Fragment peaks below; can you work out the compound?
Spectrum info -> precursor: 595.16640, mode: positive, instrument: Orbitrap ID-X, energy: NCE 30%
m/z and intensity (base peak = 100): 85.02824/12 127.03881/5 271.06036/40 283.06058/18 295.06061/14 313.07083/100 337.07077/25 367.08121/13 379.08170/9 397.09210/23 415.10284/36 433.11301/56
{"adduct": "[M+H]+", "precursor_ion": "C27H31O15+", "fragments": "433.11301 C21H21O10+; 415.10284 C21H19O9+; 337.07077 C19H13O6+; 313.07083 C17H13O6+; 271.06036 C15H11O5+", "neutral_losses": "C6H10O5 (an anhydrohexose) to 433.11301, C6H12O6 (a hexose) to 415.10284", "formula": "C27H30O15", "rdbe": "13", "np_class": "Shikimates and Phenylpropanoids; Flavonoids; Flavones", "name": "Vicenin 2", "smiles": "C1(O)C(O)C(CO)OC(c2c(O)c(C3OC(CO)C(O)C(O)C3O)c(O)c3c(=O)cc(-c4ccc(O)cc4)oc23)C1O"}
